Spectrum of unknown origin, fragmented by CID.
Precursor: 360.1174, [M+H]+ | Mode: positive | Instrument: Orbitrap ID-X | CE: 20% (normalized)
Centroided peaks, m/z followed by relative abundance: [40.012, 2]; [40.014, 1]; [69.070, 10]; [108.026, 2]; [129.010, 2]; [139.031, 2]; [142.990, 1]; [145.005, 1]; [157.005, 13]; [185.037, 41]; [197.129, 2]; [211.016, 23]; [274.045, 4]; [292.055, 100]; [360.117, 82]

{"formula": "C17H20ClF2NO3", "smiles": "O=C(c1cc(Cl)c2c(c1)OCCCO2)N(CC(F)F)CC1CCC1"}
